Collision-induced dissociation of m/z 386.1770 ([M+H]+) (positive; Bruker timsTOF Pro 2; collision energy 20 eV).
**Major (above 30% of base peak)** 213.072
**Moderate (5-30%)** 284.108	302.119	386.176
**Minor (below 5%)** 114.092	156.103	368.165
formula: C22H24FNO4
groups: carboxylic acid, amide, benzene ring, aryl fluoride
smiles: Cc1ccc(-c2ccc(C(=O)N(CCC(=O)O)C3CCOCC3)c(F)c2)cc1
